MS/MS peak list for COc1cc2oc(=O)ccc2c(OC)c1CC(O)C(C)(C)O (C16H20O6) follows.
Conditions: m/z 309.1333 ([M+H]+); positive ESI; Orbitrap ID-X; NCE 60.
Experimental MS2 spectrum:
strong (>30%): 205.0495 [C11H9O4+] 219.0651 [C12H11O4+] 235.0601 [C12H11O5+]
medium (5-30%): 147.0440 [C9H7O2+] 161.0596 [C10H9O2+] 174.0676 [C11H10O2+] 175.0390 [C10H7O3+] 177.0546 [C10H9O3+] 189.0546 [C11H9O3+] 191.0339 [C10H7O4+] 191.0701 [C11H11O3+] 193.0494 [C10H9O4+] 206.0574 [C11H10O4+] 207.0653 [C11H11O4+] 220.0732 [C12H12O4+]
